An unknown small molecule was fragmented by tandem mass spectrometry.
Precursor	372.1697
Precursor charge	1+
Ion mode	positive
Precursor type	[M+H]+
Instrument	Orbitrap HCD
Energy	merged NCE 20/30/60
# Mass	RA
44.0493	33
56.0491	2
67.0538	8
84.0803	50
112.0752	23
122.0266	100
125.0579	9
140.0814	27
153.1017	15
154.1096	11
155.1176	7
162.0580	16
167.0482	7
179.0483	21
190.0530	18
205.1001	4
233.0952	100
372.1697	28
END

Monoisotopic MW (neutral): 371.1627
What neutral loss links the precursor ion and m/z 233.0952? C6H9N3O
Which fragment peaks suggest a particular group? 84.0803 = tetrahydropyridinium (piperidine type)
Based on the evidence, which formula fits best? C15H25N5O4S
RDBE: 6
Which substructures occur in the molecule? amide, sulfonamide, piperidine
Suggested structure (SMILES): CN(C)c1nccnc1OC1CCCN(C(=O)CN(C)S(C)(=O)=O)C1
